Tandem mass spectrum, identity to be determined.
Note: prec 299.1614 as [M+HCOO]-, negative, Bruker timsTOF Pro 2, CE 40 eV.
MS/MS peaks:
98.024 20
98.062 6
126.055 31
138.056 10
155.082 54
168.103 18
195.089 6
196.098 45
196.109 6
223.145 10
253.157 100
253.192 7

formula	C13H22N2O3
smiles	CCN1CC(C(=O)NC2(C)CCOC2C)CC1=O
